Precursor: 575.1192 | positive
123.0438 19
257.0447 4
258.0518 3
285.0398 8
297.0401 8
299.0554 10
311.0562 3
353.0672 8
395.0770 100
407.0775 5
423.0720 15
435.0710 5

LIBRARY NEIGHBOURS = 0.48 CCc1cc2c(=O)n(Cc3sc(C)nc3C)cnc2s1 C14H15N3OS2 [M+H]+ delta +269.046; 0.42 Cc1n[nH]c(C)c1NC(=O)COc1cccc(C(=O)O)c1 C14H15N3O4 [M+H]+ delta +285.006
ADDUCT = [M+H]+
CANDIDATE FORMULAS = C27H22F4N4O2S2 (-0.2 ppm), C17H26ClF6N6O3PS (+0.3 ppm), C30H22O12 (+1.4 ppm), C28H18F3N6O3P (-1.9 ppm), C17H30Cl2F6N2O6S (+2.3 ppm); 442 CHNOPSFCl formulas within 5 ppm
FORMULA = C30H22O12
FRAGMENTS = 423.0720 C22H15O9+; 395.0770 C21H15O8+; 123.0438 C7H7O2+
SMILES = O=C1Oc2cc(O)c3c(c2C12c1c(O)cc(O)cc1OC2c1ccc(O)c(O)c1)OC(c1ccc(O)c(O)c1)C(O)C3
MAIN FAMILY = Pinaceae
INSTRUMENT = Orbitrap ID-X
COLLISION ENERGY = 30% (normalized)
